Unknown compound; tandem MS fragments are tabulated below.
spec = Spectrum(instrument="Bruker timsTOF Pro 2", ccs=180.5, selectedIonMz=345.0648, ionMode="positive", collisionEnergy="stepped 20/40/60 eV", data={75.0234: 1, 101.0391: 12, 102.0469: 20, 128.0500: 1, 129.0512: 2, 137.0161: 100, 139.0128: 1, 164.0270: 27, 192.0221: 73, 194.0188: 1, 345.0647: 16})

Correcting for [M+H]+, the parent compound comes out at 345.0648 - 1.0073 = 344.0575 Da.
formula_candidates=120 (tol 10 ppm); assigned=C17H13ClN2O4; error=+3.3 ppm; rdbe=12
Going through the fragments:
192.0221 C10H7ClNO+, loss of C7H7NO3
164.0270 C9H7ClN+, loss of C8H7NO4
For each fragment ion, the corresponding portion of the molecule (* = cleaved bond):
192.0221 *Cc1coc(-c2cccc(Cl)c2)n1
It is methyl 1-{[2-(3-chlorophenyl)-1,3-oxazol-4-yl]methyl}-6-oxo-1,6-dihydropyridine-3-carboxylate, C17H13ClN2O4; SMILES string COC(=O)c1ccc(=O)n(Cc2coc(-c3cccc(Cl)c3)n2)c1.
